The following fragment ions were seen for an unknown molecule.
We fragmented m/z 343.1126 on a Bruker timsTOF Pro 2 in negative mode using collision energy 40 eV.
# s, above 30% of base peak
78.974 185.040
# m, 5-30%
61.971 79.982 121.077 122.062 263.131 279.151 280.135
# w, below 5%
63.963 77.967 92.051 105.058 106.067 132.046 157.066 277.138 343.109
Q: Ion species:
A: [M-H]-
Q: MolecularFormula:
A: C18H20N2O3S
Q: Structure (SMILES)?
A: NS(=O)(=O)Cc1cccc(NC(=O)CC2CCc3ccccc32)c1
Q: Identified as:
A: 2-(2,3-dihydro-1H-inden-1-yl)-N-[3-(sulfamoylmethyl)phenyl]acetamide
